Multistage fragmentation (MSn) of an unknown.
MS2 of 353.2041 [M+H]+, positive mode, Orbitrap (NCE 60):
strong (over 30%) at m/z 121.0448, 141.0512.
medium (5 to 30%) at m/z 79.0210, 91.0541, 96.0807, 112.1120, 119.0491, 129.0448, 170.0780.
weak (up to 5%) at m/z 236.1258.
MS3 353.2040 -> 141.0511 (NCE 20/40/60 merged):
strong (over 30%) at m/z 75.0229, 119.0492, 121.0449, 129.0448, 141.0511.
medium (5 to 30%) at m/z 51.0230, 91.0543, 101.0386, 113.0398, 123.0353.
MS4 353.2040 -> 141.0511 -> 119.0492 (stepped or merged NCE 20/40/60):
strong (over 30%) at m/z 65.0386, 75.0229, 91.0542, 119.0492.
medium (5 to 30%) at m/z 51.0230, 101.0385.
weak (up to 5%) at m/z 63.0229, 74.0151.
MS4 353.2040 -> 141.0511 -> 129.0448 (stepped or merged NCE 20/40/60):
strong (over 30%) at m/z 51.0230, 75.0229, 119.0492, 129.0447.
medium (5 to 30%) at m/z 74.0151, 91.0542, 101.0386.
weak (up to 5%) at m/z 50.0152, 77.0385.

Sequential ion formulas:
C19H27F2N2O2+ -(C11H20N2O2)-> C8H7F2+
1. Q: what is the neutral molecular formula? C19H26F2N2O2
2. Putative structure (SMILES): CCN1CC2(CCN(CCc3cc(F)ccc3F)CC2)OC(C)C1=O
